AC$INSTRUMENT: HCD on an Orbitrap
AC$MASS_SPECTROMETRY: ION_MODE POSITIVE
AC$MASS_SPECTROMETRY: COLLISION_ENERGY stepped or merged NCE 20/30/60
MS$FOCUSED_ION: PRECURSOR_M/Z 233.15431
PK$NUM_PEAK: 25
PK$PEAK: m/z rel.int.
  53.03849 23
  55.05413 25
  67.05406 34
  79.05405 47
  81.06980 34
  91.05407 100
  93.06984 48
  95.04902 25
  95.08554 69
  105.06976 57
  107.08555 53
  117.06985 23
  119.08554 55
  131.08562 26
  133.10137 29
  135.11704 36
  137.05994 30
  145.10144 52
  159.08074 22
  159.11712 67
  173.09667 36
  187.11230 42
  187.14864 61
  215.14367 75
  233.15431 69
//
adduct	[M+H-H2O]+
candidate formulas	C8H22N6OS (+0.1 ppm), C15H22O3 (+2.8 ppm), C13H24F2S (+3.7 ppm); 4 CHNOPSFCl formulas within 5 ppm
formula	C15H22O3
precursor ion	C15H21O2+
neutral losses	H2O (water) to 215.14367; CH2O2 (formic acid (or H2O + CO)) to 187.14864
groups	lactone; alcohol
smiles	C=CC(C)(O)CCC=C(C)C1CC=C(C)C(=O)O1
